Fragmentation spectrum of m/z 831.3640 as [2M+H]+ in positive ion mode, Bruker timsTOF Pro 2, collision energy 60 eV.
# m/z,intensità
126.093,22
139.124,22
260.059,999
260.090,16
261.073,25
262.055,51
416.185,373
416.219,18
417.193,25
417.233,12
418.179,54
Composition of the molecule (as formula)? C21H26ClN5O2. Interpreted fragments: 416.185 C21H27ClN5O2+. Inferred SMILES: CNC(=O)CC1CCN(C(=O)c2cc(Nc3nc(C)cc(C)n3)ccc2Cl)CC1.
